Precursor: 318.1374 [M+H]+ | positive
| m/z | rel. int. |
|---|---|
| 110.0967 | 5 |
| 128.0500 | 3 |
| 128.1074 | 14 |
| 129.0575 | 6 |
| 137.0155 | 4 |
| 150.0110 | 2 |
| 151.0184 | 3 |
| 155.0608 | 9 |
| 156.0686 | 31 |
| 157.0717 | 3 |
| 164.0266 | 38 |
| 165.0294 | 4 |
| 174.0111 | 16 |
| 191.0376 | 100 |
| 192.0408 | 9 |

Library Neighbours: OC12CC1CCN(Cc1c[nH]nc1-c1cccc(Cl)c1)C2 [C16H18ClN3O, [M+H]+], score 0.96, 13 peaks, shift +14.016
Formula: C17H20ClN3O
Smiles: Clc1cccc(-c2n[nH]cc2CN2CC(C3CCOC3)C2)c1
Instrument: Bruker timsTOF Pro 2
Collision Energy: 40 eV
Ccs: 176.2
